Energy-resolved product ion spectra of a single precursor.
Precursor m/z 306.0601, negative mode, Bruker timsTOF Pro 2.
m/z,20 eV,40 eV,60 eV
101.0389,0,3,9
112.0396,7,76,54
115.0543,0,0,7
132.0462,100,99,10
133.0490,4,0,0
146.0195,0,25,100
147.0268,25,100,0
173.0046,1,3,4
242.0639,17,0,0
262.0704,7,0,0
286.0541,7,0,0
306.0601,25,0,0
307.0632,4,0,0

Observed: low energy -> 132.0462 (C5H7FNO2-) base peak; high energy -> 146.0195 (C9H6S-) base peak.
Which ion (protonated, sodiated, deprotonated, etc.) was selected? [M-H]-. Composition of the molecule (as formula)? C15H14FNO3S. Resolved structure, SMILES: O=C(Cc1csc2ccccc12)N1CCC(F)(C(=O)O)C1.
